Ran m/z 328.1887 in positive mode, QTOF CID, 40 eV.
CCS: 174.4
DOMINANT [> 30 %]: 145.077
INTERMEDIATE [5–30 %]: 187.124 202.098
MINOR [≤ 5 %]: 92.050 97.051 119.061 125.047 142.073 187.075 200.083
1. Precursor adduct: [M+H]+
2. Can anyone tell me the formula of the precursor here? C16H22N7O+
3. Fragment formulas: 202.098 C11H12N3O+; 187.124 C12H15N2+; 145.077 C9H9N2+
4. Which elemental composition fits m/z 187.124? C12H15N2+
5. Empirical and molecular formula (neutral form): C16H21N7O
6. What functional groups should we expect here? amide, aniline nitrogen, benzene ring, imidazole
7. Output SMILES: CC(NC(=O)Cn1cnc(N)n1)c1nc2ccccc2n1C(C)C
